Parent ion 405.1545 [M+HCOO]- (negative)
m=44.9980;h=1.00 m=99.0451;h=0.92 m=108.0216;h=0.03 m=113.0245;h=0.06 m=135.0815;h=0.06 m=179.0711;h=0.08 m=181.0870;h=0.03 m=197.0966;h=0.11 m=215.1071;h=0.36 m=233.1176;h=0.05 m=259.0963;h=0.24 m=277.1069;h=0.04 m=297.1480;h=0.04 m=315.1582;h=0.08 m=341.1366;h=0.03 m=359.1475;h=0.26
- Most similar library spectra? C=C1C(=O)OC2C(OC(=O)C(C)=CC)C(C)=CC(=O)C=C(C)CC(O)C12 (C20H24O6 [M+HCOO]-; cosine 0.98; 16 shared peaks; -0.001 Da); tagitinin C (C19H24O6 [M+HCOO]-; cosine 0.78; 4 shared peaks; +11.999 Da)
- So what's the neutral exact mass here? 360.1573
- Formulas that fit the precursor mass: C15H24F4O5 (+0.9 ppm), C20H24O6 (-2.8 ppm), C13H30ClN2O5P (-5.0 ppm); 39 CHNOPSFCl formulas within 5 ppm
- What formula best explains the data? C20H24O6
- Label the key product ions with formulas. 359.1475 C20H23O6-, 259.0963 C15H15O4-, 215.1071 C14H15O2-, 99.0451 C5H7O2-, 44.9980 CHO2-
- Losses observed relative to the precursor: CH2O2 (formic acid from the adduct) to 359.1475
- Any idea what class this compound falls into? Prenol lipids / Terpene lactones
- 2D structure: C=C1C(=O)OC2CC(C)=CC(=O)C=C(C)C(OC(=O)C(C)=CC)C(O)C12
- Instrument: Orbitrap ID-X
- Which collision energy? NCE 15%
